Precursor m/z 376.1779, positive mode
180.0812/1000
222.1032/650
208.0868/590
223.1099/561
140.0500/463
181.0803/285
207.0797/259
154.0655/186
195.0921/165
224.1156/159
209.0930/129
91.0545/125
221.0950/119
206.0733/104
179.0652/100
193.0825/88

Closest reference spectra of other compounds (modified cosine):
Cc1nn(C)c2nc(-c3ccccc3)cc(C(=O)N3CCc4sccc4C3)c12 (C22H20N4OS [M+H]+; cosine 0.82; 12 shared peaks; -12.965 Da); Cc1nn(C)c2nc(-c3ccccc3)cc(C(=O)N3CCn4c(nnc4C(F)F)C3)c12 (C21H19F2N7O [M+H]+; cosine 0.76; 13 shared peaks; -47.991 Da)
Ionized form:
[M+H]+
If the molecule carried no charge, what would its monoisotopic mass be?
375.1695
Candidate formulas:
C15H27Cl2N7 (+0.3 ppm), C11H28ClFN7O2P (-2.2 ppm), C12H28Cl2FN7O (-2.7 ppm), C21H21N5O2 (+2.9 ppm); 73 CHNOPSFCl formulas within 10 ppm
Assigned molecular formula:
C21H21N5O2
Annotate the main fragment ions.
222.1032 C14H12N3+, 208.0868 C13H10N3+, 206.0733 C13H8N3+
SMILES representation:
Cc1cc(CN(C)C(=O)c2cc(-c3ccccc3)nc3c2c(C)nn3C)no1
MS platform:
Bruker timsTOF Pro 2
Collision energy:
60 eV
Collision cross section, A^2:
192.4
